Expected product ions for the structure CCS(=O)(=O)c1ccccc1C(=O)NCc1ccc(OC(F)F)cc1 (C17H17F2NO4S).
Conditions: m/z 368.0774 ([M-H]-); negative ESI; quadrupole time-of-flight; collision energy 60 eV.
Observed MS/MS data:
ABUNDANT, 30-100%	63.9635 [O2S-]	93.0021 [C2H5O2S-]	141.0017 [C6H5O2S-]
LESS ABUNDANT, 5-30%	77.0400 [C6H5-]	93.0345 [C6H5O-]	141.0077
LOW ABUNDANCE, 0-5%	118.0303 [C7H4NO-]
Collision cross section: 183.9
